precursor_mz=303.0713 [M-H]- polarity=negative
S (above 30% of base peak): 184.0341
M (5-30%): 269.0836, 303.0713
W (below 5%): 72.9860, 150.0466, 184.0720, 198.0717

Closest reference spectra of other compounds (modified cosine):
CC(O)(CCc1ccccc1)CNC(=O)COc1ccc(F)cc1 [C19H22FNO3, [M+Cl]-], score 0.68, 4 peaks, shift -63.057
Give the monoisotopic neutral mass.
304.0794
Elemental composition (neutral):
C14H13FN4OS
Major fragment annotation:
184.0341 C7H7FN3S-
Functional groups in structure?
aniline nitrogen; urea; benzene ring; aryl fluoride
Identity:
2-{[(4-fluorophenyl)amino]carbonothioyl}-N-phenylhydrazinecarboxamide
Molecular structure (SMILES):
O=C(NNC(=S)Nc1ccc(F)cc1)Nc1ccccc1
MS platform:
Orbitrap ID-X
Energy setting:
NCE 15%
